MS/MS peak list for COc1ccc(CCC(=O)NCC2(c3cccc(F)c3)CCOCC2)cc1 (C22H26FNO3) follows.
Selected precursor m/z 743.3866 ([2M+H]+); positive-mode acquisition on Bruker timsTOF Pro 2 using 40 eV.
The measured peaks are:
productMz = { 121.0660,372.1974 };
relInt = { 0.057,1.000 };
assignment = ["","C22H27FNO3+"]
CCS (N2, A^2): 274.8
